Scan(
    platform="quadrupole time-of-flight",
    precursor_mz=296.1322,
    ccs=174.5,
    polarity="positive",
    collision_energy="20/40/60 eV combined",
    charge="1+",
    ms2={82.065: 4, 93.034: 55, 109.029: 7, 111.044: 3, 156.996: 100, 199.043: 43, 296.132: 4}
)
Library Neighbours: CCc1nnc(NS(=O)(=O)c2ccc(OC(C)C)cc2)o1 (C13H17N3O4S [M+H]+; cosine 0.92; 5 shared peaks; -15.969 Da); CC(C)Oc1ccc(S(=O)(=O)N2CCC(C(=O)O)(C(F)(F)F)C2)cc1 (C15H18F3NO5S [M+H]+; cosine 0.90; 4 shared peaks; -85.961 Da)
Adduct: [M+H-H2O]+
Formula: C15H23NO4S
Fragments: 199.043 C9H11O3S+; 156.996 C6H5O3S+; 93.034 C6H5O+; 82.065 C5H8N+
Name: N-{[1-(hydroxymethyl)cyclopropyl]methyl}-N-methyl-4-(propan-2-yloxy)benzene-1-sulfonamide
Smiles: CC(C)Oc1ccc(S(=O)(=O)N(C)CC2(CO)CC2)cc1
